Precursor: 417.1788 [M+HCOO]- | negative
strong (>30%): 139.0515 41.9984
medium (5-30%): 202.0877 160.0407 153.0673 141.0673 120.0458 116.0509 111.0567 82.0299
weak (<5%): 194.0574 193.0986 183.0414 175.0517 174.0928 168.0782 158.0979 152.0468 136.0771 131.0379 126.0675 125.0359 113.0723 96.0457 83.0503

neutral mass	372.1798
candidate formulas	C19H24N4O4 (+2.3 ppm), C15H29FO9 (+2.8 ppm), C11H29ClN8O2S (-4.5 ppm); 34 CHNOPSFCl formulas within 5 ppm
formula	C19H24N4O4
fragments	202.0877 C12H12NO2-, 160.0407 C9H6NO2-, 153.0673 C7H9N2O2-, 141.0673 C6H9N2O2-, 139.0515 C6H7N2O2-, 120.0458 C7H6NO-, 111.0567 C5H7N2O-, 41.9984 CNO-
rdbe	10
smiles	CC(C)C(NC(=O)c1ccccc1)C(=O)NCc1cc(=O)n(C)c(=O)n1C
instrument	Orbitrap ID-X
collision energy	NCE 60
